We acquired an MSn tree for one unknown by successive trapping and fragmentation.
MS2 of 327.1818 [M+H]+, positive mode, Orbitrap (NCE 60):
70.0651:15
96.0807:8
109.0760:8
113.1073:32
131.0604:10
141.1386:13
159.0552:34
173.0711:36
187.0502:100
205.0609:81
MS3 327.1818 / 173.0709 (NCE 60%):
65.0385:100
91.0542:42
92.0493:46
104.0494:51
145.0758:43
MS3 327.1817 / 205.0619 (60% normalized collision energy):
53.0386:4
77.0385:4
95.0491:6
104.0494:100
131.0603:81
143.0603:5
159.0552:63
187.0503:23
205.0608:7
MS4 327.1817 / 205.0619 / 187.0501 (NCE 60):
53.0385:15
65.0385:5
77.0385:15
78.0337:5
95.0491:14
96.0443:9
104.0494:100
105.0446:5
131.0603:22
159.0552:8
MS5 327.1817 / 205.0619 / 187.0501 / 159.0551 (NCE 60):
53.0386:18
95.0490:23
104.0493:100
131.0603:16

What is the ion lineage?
C18H23N4O2+, minus C5H16NO2 gives C13H7N3+
Q: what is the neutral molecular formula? C18H22N4O2. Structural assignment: O=C(c1c[nH]c2nc(C)ccc2c1=O)N1CCC(N2CCCC2)C1.
